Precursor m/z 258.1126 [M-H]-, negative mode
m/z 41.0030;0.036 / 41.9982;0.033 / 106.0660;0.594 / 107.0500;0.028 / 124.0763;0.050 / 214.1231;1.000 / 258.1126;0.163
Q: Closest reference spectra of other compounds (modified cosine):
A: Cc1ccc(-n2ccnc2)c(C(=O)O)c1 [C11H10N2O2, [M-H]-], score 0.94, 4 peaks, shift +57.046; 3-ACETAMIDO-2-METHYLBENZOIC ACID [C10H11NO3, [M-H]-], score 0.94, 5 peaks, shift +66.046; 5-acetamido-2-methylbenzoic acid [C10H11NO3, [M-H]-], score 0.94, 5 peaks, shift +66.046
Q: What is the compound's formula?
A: C15H17NO3
Q: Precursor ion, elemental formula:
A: C15H16NO3-
Q: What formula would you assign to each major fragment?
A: 214.1231 C14H16NO-, 124.0763 C7H10NO-, 106.0660 C7H8N-, 41.9982 CNO-, 41.0030 C2HO-
Q: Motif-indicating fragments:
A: 41.9982 = cyanate
Q: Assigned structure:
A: C1(C(=O)Nc2ccc(C)c(C(=O)O)c2)C2CCCC21
Q: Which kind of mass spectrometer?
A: Orbitrap ID-X, MSn scans merged into one pseudo-MS2
Q: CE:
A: stepped or merged NCE 20/30/40/60
